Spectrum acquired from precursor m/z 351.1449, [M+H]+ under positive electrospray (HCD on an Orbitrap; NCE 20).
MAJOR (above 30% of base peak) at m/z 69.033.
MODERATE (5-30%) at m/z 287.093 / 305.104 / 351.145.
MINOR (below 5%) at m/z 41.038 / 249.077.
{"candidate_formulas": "C17H20F2N4S (-0.1 ppm), C11H19F5N4O3 (-0.3 ppm), C19H18N4O3 (-0.8 ppm); 37 CHNOPSFCl formulas within 5 ppm", "formula": "C19H18N4O3", "neutral_losses": "C2H6O (ethanol) to 305.104", "name": "JAK3-IN-6", "smiles": "C=C(C)C(=O)Nc1cccc(-c2ncnc3[nH]cc(C(=O)OCC)c23)c1"}
